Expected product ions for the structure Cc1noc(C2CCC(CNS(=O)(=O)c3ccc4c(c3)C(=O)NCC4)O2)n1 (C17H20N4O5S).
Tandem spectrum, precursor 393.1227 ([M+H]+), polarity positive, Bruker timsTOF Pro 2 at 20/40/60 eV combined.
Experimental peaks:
DOMINANT (> 30 %): 393.123 146.061
INTERMEDIATE (5–30 %): 118.065 210.022 227.049 167.082 91.054 196.043 239.049 309.091 265.064 228.040
MINOR (≤ 5 %): 111.056 149.071 83.049 194.027
CCS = 181.5
